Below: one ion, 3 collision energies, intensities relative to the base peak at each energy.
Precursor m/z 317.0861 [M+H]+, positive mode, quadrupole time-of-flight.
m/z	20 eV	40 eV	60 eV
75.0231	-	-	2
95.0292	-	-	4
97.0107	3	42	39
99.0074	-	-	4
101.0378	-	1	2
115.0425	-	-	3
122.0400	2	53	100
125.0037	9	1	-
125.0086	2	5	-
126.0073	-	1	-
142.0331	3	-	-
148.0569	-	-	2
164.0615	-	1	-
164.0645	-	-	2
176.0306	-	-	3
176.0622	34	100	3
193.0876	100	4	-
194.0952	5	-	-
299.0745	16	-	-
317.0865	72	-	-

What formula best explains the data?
C15H13FN4OS
Any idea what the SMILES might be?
O=C(Cc1cccs1)NCc1nc(-c2ccc(F)cc2)n[nH]1
